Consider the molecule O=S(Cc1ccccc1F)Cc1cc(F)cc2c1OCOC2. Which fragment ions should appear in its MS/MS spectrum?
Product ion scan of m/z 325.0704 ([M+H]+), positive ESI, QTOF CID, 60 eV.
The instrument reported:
# BIG PEAKS (above 30% of base peak)
109.0452
# MID-SIZE PEAKS (5-30%)
83.0297 137.0375 137.0413
# SMALL PEAKS (below 5%)
84.0543 89.0394 102.0121 137.0456 145.0284 145.0351 146.0359 196.0693
CCS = 238.9
